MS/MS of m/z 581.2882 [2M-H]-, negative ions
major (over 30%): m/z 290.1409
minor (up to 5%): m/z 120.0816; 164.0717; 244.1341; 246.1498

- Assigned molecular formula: C16H21NO4
- What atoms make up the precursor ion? C32H41N2O8-
- Structure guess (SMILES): CC1CC(C(=O)Nc2cccc(CCC(=O)O)c2)CCO1
- Which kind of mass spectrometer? Bruker timsTOF Pro 2
- CE: 40 eV
- Collision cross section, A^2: 242.6
